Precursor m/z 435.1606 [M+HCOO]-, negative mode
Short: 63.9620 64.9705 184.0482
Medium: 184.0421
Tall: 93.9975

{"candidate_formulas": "C20H26N2O4S (+2.7 ppm), C16H32ClFO5S (-4.9 ppm), C17H24F2N2O6 (+5.5 ppm), C16H30Cl2F2N2O2 (-7.3 ppm), C17H28Cl2N4O2 (+8.9 ppm); 117 CHNOPSFCl formulas within 10 ppm", "formula": "C20H26N2O4S", "precursor_ion": "C21H27N2O6S-", "fragments": "184.0421 C8H10NO2S-, 93.9975 CH4NO2S-, 64.9705 HO2S-, 63.9620 O2S-", "groups": "amide, sulfonamide, benzene ring", "smiles": "CCCOc1ccc(CNC(=O)c2cc(S(=O)(=O)NC)ccc2C)c(C)c1", "instrument": "Bruker timsTOF Pro 2", "collision_energy": "60 eV", "ccs": "208.9"}
